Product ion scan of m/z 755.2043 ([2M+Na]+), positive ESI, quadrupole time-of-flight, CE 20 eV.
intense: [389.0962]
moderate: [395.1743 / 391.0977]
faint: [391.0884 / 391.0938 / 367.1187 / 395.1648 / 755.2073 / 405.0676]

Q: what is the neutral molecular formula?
C17H22N2O3S2
Rings/DBs:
8
